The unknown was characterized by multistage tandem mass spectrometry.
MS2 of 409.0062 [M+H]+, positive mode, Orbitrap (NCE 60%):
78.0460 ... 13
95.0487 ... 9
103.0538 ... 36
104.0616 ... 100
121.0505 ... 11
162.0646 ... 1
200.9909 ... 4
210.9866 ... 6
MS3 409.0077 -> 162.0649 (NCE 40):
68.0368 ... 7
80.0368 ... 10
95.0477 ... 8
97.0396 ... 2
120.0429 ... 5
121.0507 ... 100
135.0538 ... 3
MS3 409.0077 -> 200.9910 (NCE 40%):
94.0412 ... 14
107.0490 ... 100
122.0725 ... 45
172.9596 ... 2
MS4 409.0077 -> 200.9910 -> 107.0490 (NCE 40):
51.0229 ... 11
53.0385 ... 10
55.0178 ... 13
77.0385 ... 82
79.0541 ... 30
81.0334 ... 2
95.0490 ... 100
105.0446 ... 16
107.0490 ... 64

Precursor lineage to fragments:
C14H14BrN6O2S+ -(C8H8BrO2S)-> C6H6N6+
Q: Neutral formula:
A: C14H13BrN6O2S
Q: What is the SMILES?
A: CCc1cc(S(=O)(=O)Nc2ncnn2-c2ncccn2)ccc1Br
